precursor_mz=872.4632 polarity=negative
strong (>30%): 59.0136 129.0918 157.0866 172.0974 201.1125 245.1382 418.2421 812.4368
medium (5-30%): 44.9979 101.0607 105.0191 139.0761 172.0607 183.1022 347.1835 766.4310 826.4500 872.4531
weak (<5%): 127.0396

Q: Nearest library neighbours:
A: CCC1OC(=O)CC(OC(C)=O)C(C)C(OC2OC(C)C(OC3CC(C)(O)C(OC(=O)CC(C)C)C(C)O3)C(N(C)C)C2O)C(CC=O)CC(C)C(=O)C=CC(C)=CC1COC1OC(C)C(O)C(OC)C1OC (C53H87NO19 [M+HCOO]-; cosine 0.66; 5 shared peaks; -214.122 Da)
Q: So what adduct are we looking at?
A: [M+HCOO]-
Q: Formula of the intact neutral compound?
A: C42H69NO15
Q: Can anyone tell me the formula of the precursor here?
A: C43H70NO17-
Q: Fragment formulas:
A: 418.2421 C20H36NO8-; 245.1382 C12H21O5-; 201.1125 C10H17O4-; 172.0974 C8H14NO3-; 157.0866 C8H13O3-; 129.0918 C7H13O2-; 101.0607 C5H9O2-; 59.0136 C2H3O2-
Q: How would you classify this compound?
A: Organic oxygen compounds > Organooxygen compounds > Carbohydrates and carbohydrate conjugates
Q: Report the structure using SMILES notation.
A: COC1C(OC(C)=O)CC(=O)OC(C)CC=CC=CC(O)C(C)CC(CC=O)C1OC1OC(C)C(OC2CC(C)(O)C(OC(=O)CC(C)C)C(C)O2)C(N(C)C)C1O
Q: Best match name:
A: josamycin
Q: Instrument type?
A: Orbitrap ID-X
Q: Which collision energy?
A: NCE 15
